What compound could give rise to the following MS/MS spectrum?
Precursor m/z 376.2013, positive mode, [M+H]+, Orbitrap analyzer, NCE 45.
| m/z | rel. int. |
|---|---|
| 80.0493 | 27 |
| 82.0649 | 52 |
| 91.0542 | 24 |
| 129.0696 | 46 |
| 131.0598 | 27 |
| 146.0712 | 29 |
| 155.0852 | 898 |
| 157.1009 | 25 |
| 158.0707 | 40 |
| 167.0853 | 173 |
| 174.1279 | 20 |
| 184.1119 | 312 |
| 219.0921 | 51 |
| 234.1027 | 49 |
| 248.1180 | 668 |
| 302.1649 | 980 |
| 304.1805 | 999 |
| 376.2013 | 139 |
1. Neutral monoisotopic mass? 375.1947
2. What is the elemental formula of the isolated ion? C23H26N3O2+
3. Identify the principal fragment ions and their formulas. 304.1805 C20H22N3+, 302.1649 C20H20N3+, 155.0852 C12H11+
4. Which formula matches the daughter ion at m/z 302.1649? C20H20N3+
5. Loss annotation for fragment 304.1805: C3H4O2
6. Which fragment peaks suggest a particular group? 91.0542 = benzyl/tropylium
7. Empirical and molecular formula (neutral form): C23H25N3O2
8. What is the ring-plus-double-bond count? 13
9. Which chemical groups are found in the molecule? ester; benzene ring; piperidine; pyrimidine
10. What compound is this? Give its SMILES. CCOC(=O)c1nc(N2CCC(Cc3ccccc3)CC2)c2ccccc2n1
